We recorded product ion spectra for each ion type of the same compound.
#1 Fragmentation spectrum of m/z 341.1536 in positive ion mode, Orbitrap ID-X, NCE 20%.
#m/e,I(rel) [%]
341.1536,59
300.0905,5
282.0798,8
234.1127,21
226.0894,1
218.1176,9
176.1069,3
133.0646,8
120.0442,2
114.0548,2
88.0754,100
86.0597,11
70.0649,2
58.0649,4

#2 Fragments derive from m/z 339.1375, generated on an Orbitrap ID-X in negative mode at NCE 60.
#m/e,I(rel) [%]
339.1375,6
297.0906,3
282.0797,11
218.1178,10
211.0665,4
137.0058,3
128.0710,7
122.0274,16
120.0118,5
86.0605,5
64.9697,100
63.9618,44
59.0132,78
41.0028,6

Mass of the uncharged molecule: 340.1463 from 341.1536 as [M+H]+; 340.1448 from 339.1375 as [M-H]-.
1. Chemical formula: C16H24N2O4S
2. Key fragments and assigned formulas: from the [M+H]+ precursor, 282.0798 C13H16NO4S+, 218.1176 C13H16NO2+, 133.0646 C9H9O+, 88.0754 C4H10NO+, 86.0597 C4H8NO+
3. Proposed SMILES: CCCNS(=O)(=O)c1ccc(CCC(=O)N2CCOCC2)cc1
4. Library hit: 4-(3-Morpholin-4-yl-3-oxo-propyl)-N-propyl-benzenesulfonamide
